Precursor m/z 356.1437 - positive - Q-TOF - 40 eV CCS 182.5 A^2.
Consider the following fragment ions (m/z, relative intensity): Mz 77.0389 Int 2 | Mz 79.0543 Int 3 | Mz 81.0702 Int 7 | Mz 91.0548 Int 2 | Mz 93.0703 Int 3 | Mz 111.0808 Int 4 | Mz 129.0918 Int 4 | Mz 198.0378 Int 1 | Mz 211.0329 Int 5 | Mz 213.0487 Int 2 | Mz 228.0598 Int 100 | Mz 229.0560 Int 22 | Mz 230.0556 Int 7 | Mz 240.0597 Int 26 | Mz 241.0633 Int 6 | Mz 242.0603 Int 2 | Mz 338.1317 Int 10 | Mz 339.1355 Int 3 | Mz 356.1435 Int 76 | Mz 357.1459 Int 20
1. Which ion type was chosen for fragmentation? [M+H]+
2. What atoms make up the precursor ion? C19H22N3O2S+
3. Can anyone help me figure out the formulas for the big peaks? 338.1317 C19H20N3OS+, 240.0597 C13H10N3S+, 228.0598 C12H10N3S+
4. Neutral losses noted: H2O (water) to 338.1317
5. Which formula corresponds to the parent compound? C19H21N3O2S
6. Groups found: alcohol, benzene ring, thiophene, pyrimidine
7. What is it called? {4-[({5-phenylthieno[2,3-d]pyrimidin-4-yl}amino)methyl]oxan-4-yl}methanol
8. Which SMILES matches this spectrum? OCC1(CNc2ncnc3scc(-c4ccccc4)c23)CCOCC1
